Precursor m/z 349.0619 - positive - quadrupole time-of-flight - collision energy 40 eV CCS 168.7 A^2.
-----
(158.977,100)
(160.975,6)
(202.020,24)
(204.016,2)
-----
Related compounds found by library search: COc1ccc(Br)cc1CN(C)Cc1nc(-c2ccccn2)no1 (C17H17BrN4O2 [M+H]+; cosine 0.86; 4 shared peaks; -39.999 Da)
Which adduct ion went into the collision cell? [M+H]+
Identify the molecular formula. C16H14Cl2N4O
Top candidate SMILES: CN(Cc1cc(Cl)cc(Cl)c1)Cc1nc(-c2ccccn2)no1
